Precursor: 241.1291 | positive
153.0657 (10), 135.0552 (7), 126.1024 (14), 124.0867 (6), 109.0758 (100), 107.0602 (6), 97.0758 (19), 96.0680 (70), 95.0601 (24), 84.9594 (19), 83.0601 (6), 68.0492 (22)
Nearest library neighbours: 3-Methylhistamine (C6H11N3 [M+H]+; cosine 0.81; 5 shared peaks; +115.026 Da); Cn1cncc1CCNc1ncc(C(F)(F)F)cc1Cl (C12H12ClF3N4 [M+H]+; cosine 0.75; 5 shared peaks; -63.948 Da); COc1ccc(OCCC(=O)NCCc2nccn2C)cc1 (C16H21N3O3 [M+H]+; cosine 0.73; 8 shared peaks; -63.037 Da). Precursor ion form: [M+H]+. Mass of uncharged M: 240.1222. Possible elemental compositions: C8H18F2N4S (-0.8 ppm), C10H16N4O3 (-1.7 ppm), C9H20O7 (+3.8 ppm). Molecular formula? C10H16N4O3. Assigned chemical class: Peptidomimetics / Hybrid peptides. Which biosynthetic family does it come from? Amino acids and Peptides / Small peptides. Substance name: Anserine. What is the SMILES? Cn1cncc1CC(NC(=O)CCN)C(=O)O. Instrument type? Orbitrap ID-X. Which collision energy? 60% (normalized).
